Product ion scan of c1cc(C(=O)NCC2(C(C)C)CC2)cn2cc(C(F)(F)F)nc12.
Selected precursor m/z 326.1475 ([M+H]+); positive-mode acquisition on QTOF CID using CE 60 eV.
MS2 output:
mz|Relative|Ion
75.005|3|
103.029|3|
140.031|6|
162.047|2|
165.027|65|
167.042|66|C8H5F2N2+
185.033|47|C8H4F3N2+
186.040|30|C8H5F3N2+
192.037|3|C9H4F2N3+
193.021|13|C9H3F2N2O+
194.053|3|C9H6F2N3+
195.037|3|C9H5F2N2O+
210.048|100|C9H6F2N3O+
222.048|3|C10H6F2N3O+
230.054|12|C9H7F3N3O+
234.048|4|C11H6F2N3O+
CCS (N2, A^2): 180.5
